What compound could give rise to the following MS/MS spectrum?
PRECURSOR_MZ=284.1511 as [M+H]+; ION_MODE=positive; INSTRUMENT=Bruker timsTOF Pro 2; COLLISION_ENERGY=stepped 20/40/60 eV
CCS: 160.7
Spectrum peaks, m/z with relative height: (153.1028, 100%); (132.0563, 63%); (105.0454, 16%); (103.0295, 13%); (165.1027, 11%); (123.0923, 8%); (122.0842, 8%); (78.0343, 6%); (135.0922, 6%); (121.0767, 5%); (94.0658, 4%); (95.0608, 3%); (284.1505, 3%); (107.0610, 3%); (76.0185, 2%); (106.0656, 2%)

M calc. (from [M+H]+): 284.1511 - 1.0073 = 283.1438 Da
We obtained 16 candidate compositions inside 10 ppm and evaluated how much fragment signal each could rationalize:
C15H17N5O +1.8 ppm, 100%
C12H18FN5O2 -2.2 ppm, 100%
C13H22N3O2P -4.0 ppm, 100%
C14H22ClN3O -4.6 ppm, 70%
Coverage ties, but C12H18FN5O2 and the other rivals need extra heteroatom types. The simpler C15H17N5O is right (+1.8 ppm; RDBE 10).
Identify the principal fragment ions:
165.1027 C9H13N2O+, loss of C6H5N3
153.1028 C8H13N2O+, loss of C7H5N3
132.0563 C7H6N3+, loss of C8H12N2O
123.0923 C7H11N2+, loss of C8H7N3O
122.0842 C7H10N2+, loss of C8H8N3O
105.0454 C6H5N2+, loss of C9H13N3O
103.0295 C6H3N2+, loss of C9H15N3O
The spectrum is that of 2-({[(2R,3S)-2-(1-methyl-1H-pyrazol-5-yl)oxolan-3-yl]methyl}amino)pyridine-3-carbonitrile, C15H17N5O, SMILES Cn1nccc1C1OCCC1CNc1ncccc1C#N.
Configuration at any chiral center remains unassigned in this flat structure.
